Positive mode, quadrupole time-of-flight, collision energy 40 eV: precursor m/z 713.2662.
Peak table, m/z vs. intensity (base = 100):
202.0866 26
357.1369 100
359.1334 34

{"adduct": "[2M+H]+", "neutral_mass": "356.1292", "formula": "C20H21ClN2O2", "rdbe": "11", "smiles": "O=C(NCCc1cccc(Cl)c1)c1ccc(CN2CCCC2=O)cc1"}
